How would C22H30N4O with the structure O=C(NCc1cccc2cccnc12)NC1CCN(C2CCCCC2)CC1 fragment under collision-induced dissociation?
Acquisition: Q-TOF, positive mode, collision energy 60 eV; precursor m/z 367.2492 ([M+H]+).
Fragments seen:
30-100%:
142.066 [C10H8N+]
5-30%:
84.081 [C5H10N+] 127.087 [C6H11N2O+]
0-5%:
115.055 141.059 [C10H7N+] 209.166 [C12H21N2O+] 83.086 [C6H11+]
